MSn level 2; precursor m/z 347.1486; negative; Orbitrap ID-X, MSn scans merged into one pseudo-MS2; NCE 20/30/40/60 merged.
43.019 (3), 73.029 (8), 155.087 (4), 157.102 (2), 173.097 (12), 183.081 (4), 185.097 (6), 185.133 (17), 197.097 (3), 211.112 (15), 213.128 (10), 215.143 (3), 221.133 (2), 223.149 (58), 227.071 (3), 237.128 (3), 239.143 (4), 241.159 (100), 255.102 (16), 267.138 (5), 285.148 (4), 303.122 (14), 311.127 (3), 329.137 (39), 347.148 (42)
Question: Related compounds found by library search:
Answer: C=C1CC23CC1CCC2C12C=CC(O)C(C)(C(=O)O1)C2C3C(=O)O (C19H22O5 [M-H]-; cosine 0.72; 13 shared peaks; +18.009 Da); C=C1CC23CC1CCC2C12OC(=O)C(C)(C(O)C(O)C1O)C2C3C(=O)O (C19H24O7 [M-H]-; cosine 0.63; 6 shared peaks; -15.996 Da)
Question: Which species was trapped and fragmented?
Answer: [M-H]-
Question: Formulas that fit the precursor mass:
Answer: C15H28F4S2 (-2.8 ppm), C9H22F2N6O6 (-2.9 ppm), C19H24O6 (-4.1 ppm), C15H20F4N4O (-4.2 ppm); 30 CHNOPSFCl formulas within 5 ppm
Question: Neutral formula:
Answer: C19H24O6
Question: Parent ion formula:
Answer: C19H23O6-
Question: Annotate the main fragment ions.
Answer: 329.137 C19H21O5-; 255.102 C16H15O3-; 241.159 C17H21O-; 223.149 C17H19-; 185.133 C14H17-
Question: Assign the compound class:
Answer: Prenol lipids / Diterpenoids
Question: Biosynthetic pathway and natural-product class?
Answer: Terpenoids > Diterpenoids
Question: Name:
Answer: Gibberellin A54
Question: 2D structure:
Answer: C=C1CC23CC1CCC2C12OC(=O)C(C)(C(O)CC1O)C2C3C(=O)O
Question: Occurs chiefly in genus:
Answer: Gibberella
